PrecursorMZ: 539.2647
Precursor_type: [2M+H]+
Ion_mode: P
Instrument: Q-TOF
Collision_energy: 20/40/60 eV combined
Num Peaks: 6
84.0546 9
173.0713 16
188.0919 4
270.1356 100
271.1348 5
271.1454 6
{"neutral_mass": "269.1277", "precursor_ion": "C28H31N10O2+", "fragments": "270.1356 C14H16N5O+; 173.0713 C10H9N2O+; 84.0546 C3H6N3+", "formula": "C14H15N5O", "rdbe": "10", "groups": "aniline nitrogen; nitrile; benzene ring; morpholine", "smiles": "Cn1cnnc1C1CN(c2ccc(C#N)cc2)CCO1", "name": "4-[2-(4-methyl-4H-1,2,4-triazol-3-yl)morpholin-4-yl]benzonitrile"}
